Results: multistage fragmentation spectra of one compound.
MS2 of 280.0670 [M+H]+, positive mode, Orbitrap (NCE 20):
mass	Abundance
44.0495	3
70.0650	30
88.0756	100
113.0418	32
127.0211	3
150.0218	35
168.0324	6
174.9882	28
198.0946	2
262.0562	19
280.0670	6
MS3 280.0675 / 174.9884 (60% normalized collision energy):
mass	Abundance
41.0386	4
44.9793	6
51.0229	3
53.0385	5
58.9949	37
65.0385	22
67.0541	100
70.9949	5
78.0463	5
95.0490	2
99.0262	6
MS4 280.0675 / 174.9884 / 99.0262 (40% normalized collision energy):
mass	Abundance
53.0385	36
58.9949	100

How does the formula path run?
C10H18NO4S2+, minus C4H11NO2 gives C6H7O2S2+, minus CO2S gives C5H7S+
formula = C10H17NO4S2
smiles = O=S(=O)(c1cc(C)c(C)s1)N(CCO)CCO
